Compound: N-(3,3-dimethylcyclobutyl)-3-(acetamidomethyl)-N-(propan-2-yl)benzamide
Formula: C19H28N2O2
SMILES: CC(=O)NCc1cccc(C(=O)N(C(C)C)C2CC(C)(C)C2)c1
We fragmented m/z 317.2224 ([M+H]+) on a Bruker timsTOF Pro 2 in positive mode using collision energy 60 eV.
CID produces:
ABUNDANT (above 30% of base peak): 134.0608 [C8H8NO+]; 119.0500 [C8H7O+]; 106.0655 [C7H8N+]; 91.0549 [C7H7+]
LESS ABUNDANT (5-30%): 176.0718 [C10H10NO2+]; 131.0495 [C9H7O+]; 116.0508 [C8H6N+]; 107.0497 [C7H7O+]; 103.0547 [C8H7+]; 89.0391 [C7H5+]; 79.0546 [C6H7+]; 77.0393 [C6H5+]
